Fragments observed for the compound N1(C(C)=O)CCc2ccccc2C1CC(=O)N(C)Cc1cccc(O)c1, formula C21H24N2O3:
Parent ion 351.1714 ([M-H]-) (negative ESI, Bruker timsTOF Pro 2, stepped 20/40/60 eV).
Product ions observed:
72.0455:23 106.0423:53 107.0499:72 118.0301:26 134.0605:38 136.0768:52 160.0763:41 174.0914:22 178.0873:298 188.1083:41 280.1347:48 292.1355:292 351.1717:999
